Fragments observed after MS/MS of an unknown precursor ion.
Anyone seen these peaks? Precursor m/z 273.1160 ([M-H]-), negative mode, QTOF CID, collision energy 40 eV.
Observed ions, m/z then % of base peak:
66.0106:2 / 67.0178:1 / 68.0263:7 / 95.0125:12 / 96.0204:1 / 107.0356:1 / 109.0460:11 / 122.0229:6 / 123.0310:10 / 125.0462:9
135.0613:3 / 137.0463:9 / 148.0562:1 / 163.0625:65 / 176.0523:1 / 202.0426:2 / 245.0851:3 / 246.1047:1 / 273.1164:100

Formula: C14H15FN4O
Smiles: O=C(c1nc[nH]n1)N1CCC(Cc2ccc(F)cc2)C1
Name: 3-{3-[(4-fluorophenyl)methyl]pyrrolidine-1-carbonyl}-1H-1,2,4-triazole
